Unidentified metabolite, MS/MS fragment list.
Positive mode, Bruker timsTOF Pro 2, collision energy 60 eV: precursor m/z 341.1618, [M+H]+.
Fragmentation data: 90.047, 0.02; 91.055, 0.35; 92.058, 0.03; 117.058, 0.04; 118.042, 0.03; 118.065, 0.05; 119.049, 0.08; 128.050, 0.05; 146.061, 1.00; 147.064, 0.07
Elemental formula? C18H20N4O3
Anyone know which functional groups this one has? amide, lactam, benzene ring, pyrazole
Structure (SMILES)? O=C(CN1Cc2ccccc2C1=O)NC1CCCC1Oc1cn[nH]c1
